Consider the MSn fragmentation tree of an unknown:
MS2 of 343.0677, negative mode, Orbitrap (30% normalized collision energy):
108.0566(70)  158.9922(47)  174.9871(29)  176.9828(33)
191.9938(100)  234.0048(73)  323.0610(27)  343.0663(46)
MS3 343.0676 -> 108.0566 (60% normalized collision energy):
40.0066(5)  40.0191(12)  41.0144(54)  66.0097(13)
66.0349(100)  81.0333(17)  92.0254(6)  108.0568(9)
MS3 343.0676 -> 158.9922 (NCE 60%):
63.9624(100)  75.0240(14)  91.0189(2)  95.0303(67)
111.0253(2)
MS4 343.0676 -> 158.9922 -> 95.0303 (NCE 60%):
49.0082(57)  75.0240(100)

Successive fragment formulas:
C13H13F2N4O3S- -(C8H7F2NO3S)-> C5H6N3-
C13H13F2N4O3S- -(C7H9FN4O)-> C6H4FO2S- -(O2S)-> C6H4F-
ADDUCT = [M-H]-
FORMULA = C13H14F2N4O3S
SMILES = O=S(=O)(NCC1CCC(c2ncn[nH]2)O1)c1ccc(F)cc1F
